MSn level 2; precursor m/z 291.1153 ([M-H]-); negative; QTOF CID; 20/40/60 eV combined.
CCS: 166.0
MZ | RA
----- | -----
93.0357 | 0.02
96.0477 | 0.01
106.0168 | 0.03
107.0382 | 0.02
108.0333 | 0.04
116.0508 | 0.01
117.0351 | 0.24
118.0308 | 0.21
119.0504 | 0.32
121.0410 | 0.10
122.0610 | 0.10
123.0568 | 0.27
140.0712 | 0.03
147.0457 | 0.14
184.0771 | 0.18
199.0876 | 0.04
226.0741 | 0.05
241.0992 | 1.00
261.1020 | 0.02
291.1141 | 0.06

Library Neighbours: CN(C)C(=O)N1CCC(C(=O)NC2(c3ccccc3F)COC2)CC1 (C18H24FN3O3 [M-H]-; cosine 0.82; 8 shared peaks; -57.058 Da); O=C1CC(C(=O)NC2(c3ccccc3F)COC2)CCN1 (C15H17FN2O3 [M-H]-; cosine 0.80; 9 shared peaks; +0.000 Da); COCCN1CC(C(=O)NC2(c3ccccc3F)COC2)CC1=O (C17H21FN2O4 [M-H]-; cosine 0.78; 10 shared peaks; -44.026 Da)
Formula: C15H17FN2O3
Rdbe: 8
Smiles: CN1C(=O)CCC1C(=O)NC1(c2ccccc2F)COC1
Name: (2R)-N-[3-(2-fluorophenyl)oxetan-3-yl]-1-methyl-5-oxopyrrolidine-2-carboxamide
